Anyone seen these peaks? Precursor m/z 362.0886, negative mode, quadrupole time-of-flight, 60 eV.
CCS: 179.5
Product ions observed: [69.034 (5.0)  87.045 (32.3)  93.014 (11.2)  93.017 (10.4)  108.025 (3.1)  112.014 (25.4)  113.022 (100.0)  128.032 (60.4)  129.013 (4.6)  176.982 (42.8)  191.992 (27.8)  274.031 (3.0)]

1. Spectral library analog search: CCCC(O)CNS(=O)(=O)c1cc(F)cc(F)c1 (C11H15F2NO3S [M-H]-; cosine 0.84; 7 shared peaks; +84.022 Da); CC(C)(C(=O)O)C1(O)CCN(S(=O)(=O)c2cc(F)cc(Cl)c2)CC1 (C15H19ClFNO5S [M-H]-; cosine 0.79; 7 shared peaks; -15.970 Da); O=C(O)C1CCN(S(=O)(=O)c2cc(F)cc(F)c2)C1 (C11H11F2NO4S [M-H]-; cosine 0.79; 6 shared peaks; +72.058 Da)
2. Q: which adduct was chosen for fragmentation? [M-H]-
3. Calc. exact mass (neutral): 363.0952
4. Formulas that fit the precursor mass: C15H19F2NO5S (+1.9 ppm), C21H15ClFN3 (+5.6 ppm), C14H22Cl2F3NO2 (-5.8 ppm), C21H17NO3S (+8.2 ppm); 105 CHNOPSFCl formulas within 10 ppm
5. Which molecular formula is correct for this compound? C15H19F2NO5S
6. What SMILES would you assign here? CC(C)(C(=O)O)C1(O)CCN(S(=O)(=O)c2cc(F)cc(F)c2)CC1
7. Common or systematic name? 2-[1-(3,5-difluorobenzenesulfonyl)-4-hydroxypiperidin-4-yl]-2-methylpropanoic acid
